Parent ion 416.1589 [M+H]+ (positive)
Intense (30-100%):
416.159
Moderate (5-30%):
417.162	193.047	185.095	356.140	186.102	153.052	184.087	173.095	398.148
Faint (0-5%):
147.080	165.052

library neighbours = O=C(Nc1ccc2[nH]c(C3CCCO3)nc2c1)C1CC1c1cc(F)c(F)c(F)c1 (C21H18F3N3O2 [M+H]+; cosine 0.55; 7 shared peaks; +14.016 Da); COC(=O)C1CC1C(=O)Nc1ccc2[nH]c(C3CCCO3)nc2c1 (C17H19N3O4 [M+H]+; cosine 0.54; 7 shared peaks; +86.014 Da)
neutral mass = 415.1508
candidate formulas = C22H20F3N3O2 (+2.1 ppm), C19H27ClFN3O2S (+4.7 ppm), C11H26ClF4N7OS (-6.7 ppm), C21H28Cl2FNO2 (+8.5 ppm); 149 CHNOPSFCl formulas within 10 ppm
formula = C22H20F3N3O2
neutral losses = H2O (water) to 398.148
smiles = O=C(Nc1ccc2[nH]c(C3CCCO3)nc2c1)C1CC1c1ccc(C(F)(F)F)cc1
instrument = Bruker timsTOF Pro 2
collision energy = stepped 20/40/60 eV
ccs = 214.4
